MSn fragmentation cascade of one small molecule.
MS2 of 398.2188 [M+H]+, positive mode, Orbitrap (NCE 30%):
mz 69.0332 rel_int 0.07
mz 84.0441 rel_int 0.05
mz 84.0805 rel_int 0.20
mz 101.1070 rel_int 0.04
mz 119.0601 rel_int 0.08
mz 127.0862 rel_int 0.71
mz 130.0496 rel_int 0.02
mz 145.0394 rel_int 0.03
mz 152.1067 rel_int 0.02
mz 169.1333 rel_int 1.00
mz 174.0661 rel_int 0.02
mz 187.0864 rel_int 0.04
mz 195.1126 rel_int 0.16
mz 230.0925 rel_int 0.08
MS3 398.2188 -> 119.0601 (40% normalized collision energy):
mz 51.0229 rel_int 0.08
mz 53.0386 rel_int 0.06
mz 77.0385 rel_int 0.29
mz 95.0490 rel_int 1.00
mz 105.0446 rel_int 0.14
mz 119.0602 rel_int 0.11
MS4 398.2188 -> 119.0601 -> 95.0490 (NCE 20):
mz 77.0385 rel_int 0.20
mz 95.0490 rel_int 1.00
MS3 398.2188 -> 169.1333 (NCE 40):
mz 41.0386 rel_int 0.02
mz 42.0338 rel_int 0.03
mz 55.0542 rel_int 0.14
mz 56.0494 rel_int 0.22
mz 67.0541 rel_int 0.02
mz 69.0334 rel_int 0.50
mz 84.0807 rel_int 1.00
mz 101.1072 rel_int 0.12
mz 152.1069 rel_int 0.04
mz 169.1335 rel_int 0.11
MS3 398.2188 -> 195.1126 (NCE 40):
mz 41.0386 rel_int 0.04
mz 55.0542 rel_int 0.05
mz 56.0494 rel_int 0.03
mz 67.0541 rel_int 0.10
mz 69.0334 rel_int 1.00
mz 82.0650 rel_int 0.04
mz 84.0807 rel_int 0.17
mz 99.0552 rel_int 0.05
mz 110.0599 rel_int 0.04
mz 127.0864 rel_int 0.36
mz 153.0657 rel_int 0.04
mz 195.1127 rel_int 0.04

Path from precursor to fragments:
C21H28N5O3+ -(C14H21N3O3)-> C7H7N2+
C21H28N5O3+ -(C12H11N3O2)-> C9H17N2O+
C21H28N5O3+ -(C11H13N3O)-> C10H15N2O2+
Question: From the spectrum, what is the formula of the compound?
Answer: C21H27N5O3
Question: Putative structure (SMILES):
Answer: CC(CNC(=O)N1CCC(NC(=O)C2CC2)CC1)c1nc(-c2ccccc2)no1
